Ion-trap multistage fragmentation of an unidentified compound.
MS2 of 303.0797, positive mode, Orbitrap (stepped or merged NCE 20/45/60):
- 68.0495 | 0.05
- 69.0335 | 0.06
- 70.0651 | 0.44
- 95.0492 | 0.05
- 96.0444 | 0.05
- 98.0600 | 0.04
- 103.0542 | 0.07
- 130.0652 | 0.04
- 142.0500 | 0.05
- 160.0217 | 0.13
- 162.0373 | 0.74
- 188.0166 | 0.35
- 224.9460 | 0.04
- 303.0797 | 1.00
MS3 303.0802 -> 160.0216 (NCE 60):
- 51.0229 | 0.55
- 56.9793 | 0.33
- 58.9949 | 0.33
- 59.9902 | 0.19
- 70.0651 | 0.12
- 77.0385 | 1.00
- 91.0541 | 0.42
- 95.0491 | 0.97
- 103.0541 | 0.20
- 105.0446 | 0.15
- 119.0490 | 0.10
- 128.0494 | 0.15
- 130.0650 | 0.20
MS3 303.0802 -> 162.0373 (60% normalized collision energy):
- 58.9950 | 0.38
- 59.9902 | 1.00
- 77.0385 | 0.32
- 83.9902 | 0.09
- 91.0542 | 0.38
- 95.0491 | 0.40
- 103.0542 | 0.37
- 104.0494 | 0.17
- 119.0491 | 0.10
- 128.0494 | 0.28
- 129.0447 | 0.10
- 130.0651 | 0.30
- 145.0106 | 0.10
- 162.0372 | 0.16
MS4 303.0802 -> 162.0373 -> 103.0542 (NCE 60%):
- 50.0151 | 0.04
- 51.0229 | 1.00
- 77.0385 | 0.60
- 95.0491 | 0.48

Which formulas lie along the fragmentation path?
C15H15N2O3S+ -(C6H9NO3)-> C9H6NS+
C15H15N2O3S+ -(C6H7NO3)-> C9H8NS+ -(CHNS)-> C8H7+
{"adduct": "[M+H]+", "formula": "C15H14N2O3S", "smiles": "O=C(O)C1CCN(C(=O)c2cc(-c3ccccc3)ns2)C1"}
